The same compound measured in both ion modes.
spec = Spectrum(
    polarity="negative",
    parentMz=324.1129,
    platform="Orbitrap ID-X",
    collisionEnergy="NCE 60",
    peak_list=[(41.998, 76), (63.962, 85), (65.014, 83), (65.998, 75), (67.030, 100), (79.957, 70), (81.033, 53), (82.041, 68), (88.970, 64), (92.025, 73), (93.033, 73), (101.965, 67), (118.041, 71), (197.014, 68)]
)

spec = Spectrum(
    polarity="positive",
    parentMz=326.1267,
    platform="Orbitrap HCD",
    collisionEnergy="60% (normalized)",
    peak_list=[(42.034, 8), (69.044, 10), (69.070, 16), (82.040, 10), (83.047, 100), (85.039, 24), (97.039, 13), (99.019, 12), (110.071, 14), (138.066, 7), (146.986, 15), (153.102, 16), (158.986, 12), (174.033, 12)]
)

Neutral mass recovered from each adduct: 325.1202 from 324.1129 as [M-H]-, 325.1194 from 326.1267 as [M+H]+.
FORMULA	C13H19N5O3S
FRAGMENTS	from the [M-H]- precursor, 93.033 C4H3N3-, 67.030 C3H3N2-, 65.998 C3NO-, 65.014 C3HN2-, 63.962 O2S-
SMILES	CCn1nccc1NS(=O)(=O)c1cnn2c1OCC(C)(C)C2
